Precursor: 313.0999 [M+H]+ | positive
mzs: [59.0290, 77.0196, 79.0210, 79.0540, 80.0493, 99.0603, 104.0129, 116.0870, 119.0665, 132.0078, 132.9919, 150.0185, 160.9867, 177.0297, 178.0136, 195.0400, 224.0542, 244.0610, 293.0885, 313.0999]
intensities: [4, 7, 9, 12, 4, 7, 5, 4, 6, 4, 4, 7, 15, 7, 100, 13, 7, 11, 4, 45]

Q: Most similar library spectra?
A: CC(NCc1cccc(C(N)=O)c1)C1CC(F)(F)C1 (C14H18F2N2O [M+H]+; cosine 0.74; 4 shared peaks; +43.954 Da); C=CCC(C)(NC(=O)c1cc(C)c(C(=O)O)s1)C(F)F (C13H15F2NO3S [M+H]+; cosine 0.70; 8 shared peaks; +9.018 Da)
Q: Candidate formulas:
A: C14H14F2N2O4 (+1.5 ppm), C8H18FN6O2PS (-2.4 ppm), C10H19ClFN4O2P (+2.6 ppm), C9H18ClFN6OS (-2.9 ppm), C10H18F5O3P (+4.0 ppm); 29 CHNOPSFCl formulas within 5 ppm
Q: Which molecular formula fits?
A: C14H14F2N2O4
Q: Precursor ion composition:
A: C14H15F2N2O4+
Q: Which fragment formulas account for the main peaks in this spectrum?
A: 244.0610 C13H10NO4+; 195.0400 C8H7N2O4+; 178.0136 C8H4NO4+; 160.9867 C8HO4+; 79.0540 C6H7+
Q: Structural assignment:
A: c12[nH]c(C(=O)NC(C)(CC=C)C(F)F)cc1occ2C(=O)O
Q: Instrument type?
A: Orbitrap ID-X
Q: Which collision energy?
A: stepped or merged NCE 20/30/60
